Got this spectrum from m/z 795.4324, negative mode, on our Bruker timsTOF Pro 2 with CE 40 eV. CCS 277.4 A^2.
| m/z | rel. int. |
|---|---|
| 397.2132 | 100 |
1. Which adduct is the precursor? [2M-H]-
2. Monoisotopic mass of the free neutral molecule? 398.2206
3. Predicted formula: C23H30N2O4
4. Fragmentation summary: 397.2132 C23H29N2O4-
